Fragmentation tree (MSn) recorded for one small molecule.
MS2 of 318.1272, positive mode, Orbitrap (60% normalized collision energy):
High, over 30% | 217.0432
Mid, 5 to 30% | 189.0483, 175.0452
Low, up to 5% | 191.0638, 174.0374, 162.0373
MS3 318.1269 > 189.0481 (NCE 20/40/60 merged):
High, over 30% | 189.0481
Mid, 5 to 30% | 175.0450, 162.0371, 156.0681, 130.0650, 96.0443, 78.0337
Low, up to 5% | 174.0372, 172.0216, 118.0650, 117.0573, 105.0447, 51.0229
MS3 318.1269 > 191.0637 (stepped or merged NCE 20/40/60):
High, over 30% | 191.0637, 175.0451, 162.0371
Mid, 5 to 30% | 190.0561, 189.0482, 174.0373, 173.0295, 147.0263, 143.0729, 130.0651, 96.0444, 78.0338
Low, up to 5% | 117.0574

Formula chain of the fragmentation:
C16H20N3O2S+ -(C6H11NO2)-> C10H9N2S+
C16H20N3O2S+ -(C6H9NO2)-> C10H11N2S+
ADDUCT	[M+H]+
FORMULA	C16H19N3O2S
SMILES	O=C(NCc1ccnc(-c2cccs2)c1)NC1CCOCC1
